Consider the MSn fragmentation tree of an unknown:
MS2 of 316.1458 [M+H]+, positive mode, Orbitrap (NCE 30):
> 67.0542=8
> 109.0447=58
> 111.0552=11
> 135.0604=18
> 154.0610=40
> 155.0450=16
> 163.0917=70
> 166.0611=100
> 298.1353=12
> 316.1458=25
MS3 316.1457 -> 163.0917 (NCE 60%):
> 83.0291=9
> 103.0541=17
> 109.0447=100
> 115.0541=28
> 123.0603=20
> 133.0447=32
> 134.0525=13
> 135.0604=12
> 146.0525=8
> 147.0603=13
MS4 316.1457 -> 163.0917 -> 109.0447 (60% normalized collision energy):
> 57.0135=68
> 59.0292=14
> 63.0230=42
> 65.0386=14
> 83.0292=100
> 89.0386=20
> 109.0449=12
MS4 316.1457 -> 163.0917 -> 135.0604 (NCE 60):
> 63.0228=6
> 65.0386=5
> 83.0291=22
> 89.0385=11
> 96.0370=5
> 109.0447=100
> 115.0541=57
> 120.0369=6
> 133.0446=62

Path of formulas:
C17H19FN3O2+ -(C6H7N3O2)-> C11H12F+ -(C4H6)-> C7H6F+
C17H19FN3O2+ -(C6H7N3O2)-> C11H12F+ -(C2H4)-> C9H8F+
What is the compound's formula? C17H18FN3O2. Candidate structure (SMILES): COc1nccc(C(=O)N2CCCC2Cc2cccc(F)c2)n1.
